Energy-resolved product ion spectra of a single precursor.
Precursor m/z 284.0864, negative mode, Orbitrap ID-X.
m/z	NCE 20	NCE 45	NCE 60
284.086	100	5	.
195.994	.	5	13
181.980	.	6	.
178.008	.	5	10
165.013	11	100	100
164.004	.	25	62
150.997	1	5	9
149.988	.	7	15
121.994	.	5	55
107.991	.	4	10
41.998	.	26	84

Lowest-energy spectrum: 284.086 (C15H14N3OS-) on top. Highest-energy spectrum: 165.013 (C7H5N2OS-) on top.
{"adduct": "[M-H]-", "fragments": "178.008 C7H4N3OS-; 165.013 C7H5N2OS-; 164.004 C7H4N2OS-; 149.988 C6H2N2OS-; 121.994 C5H2N2S-; 41.998 CNO-", "formula": "C15H15N3OS", "smiles": "CC(NCc1nc(=O)c2sccc2[nH]1)c1ccccc1"}
